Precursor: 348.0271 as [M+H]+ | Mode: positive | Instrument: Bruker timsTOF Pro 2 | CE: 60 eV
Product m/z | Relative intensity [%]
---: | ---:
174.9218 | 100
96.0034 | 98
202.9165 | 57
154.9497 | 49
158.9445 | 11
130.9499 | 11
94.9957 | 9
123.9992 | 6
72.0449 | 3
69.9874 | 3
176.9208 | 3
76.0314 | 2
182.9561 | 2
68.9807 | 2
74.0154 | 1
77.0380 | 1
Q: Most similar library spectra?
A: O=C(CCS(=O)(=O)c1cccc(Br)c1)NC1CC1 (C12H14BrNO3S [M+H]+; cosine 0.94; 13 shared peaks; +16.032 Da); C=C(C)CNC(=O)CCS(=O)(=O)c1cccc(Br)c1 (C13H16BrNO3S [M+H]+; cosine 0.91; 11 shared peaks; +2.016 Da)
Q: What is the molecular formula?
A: C13H18BrNO3S
Q: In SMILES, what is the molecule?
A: CCC(C)NC(=O)CCS(=O)(=O)c1cccc(Br)c1
